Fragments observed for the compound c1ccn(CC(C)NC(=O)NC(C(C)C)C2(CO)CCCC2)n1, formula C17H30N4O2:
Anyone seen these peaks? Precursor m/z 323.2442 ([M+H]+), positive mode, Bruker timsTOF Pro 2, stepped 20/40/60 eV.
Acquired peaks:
81.071 10
95.086 8
109.077 8
126.104 100
152.083 22
172.170 15
255.208 13
323.245 16
CCS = 180.9
